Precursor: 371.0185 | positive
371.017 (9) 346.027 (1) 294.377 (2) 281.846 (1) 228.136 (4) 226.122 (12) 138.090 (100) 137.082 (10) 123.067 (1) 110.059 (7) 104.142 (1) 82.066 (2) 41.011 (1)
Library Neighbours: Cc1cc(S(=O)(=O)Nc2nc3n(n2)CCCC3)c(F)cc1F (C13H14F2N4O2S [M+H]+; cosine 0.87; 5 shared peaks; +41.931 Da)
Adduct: [M+H]+
Neutral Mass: 370.0099
Formula: C13H15BrN4O2S
Smiles: Cc1cccc(S(=O)(=O)Nc2nc3n(n2)CCCC3)c1Br
Instrument: Bruker timsTOF Pro 2
Collision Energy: 40 eV
Ccs: 247.9
